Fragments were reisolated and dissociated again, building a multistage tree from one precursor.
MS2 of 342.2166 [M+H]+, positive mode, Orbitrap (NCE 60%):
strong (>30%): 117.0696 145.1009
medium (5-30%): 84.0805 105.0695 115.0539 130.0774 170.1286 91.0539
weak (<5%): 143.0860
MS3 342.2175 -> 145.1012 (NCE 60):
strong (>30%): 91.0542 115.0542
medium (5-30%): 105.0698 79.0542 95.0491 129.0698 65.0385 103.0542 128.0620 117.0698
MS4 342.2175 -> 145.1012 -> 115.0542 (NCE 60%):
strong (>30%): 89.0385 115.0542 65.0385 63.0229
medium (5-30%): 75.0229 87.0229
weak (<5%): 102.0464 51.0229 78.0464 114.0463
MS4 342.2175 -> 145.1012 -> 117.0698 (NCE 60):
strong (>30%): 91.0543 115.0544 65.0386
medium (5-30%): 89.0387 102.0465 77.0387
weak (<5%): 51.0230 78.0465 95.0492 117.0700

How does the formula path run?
C20H28N3O2+ -(C9H15N3O2)-> C11H13+ -(C2H6)-> C9H7+
C20H28N3O2+ -(C9H15N3O2)-> C11H13+ -(C2H4)-> C9H9+
Which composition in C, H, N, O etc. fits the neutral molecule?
C20H27N3O2
Which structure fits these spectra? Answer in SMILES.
Cc1ccccc1C1(C(=O)N2CCCC(N3CCNC3=O)C2)CCC1
